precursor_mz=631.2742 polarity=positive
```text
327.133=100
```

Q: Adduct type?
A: [2M+Na]+
Q: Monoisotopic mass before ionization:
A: 304.1423
Q: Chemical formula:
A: C16H20N2O4
Q: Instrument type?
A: Bruker timsTOF Pro 2
Q: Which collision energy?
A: 40 eV
Q: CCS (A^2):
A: 236.9
